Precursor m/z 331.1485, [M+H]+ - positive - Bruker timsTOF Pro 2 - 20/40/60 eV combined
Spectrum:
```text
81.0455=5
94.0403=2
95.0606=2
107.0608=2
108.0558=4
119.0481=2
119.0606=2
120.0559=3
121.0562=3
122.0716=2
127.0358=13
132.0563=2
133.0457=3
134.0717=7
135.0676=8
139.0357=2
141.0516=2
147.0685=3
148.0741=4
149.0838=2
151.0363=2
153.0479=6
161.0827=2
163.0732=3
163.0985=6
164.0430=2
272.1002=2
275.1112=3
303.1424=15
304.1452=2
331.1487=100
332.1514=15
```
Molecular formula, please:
C16H16F2N6
Proposed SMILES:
Cn1nnc2c(N3CCCC(c4ccc(F)c(F)c4)C3)ncnc21
